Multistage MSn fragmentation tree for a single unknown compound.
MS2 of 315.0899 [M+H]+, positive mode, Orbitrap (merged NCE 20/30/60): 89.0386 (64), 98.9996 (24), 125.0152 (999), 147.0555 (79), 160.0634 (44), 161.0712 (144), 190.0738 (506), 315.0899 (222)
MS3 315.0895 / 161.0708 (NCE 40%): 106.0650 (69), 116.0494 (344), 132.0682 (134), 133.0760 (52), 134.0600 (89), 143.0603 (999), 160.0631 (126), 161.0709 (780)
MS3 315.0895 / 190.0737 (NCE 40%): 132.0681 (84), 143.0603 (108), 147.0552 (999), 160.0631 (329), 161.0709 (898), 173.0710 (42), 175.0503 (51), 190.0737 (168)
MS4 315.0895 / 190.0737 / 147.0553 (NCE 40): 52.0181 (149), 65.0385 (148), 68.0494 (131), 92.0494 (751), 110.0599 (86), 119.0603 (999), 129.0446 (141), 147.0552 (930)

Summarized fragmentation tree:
C17H16ClN2O2+, minus C8H7ClO gives C9H9N2O+
C17H16ClN2O2+, minus C7H6Cl gives C10H10N2O2+, minus C2H3O gives C8H7N2O+
Formula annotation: C17H15ClN2O2. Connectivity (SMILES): COc1cc(N)c2nc(OCc3cccc(Cl)c3)ccc2c1. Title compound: 2-[(3-chlorobenzyl)oxy]-6-methoxy-8-quinolinylamine.
